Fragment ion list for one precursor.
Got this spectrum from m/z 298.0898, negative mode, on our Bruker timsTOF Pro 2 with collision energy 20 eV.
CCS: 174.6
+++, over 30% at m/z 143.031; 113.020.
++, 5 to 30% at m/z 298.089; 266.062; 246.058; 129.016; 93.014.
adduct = [M-H]-
fragments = 266.062 C13H10F2NO3-, 143.031 C7H5F2O-, 113.020 C6H3F2-
formula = C14H15F2NO4
rdbe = 7
smiles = c1(F)ccc(F)c(C(=O)N2CCCC2CC(=O)O)c1OC
